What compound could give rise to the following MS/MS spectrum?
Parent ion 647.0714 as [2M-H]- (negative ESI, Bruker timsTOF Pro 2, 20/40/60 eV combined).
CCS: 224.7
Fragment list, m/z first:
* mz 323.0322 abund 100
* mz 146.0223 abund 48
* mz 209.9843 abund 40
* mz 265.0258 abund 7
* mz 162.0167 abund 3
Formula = C11H11F3N2O4S
Smiles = C=CCN(CC(=O)O)S(=O)(=O)c1cccnc1C(F)(F)F
